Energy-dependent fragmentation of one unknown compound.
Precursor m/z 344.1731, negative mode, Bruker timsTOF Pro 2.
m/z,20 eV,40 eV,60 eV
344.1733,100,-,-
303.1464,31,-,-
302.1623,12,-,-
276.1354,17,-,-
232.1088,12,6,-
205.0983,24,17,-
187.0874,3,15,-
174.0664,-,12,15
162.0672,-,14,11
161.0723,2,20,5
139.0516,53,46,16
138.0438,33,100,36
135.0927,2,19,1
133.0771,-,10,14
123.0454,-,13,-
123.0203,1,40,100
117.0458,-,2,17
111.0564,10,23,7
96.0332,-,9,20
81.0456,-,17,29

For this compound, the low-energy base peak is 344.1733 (C17H22N5O3-) and the high-energy base peak is 123.0203 (C5H3N2O2-).
- What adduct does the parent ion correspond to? [M-H]-
- State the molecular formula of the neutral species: C17H23N5O3
- What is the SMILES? CCN1C(=O)CCC(C(=O)Nc2c(C)noc2C)C1c1ccnn1C
